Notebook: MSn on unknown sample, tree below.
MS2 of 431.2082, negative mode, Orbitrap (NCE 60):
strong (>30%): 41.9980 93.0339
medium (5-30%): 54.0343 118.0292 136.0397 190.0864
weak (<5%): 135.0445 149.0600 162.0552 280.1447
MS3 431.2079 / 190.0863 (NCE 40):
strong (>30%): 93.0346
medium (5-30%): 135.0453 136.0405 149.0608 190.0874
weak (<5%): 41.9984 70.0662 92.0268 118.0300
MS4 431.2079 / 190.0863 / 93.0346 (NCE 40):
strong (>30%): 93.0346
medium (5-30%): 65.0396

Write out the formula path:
C25H27N4O3-, minus C14H15N3O gives C11H12NO2-, minus C5H7NO gives C6H5O-
ADDUCT	[M-H]-
FORMULA	C25H28N4O3
SMILES	C(=O)(c1cc(-c2ccc(C)cc2C)n[nH]1)N1CCC(NC(=O)c2ccccc2OC)CC1
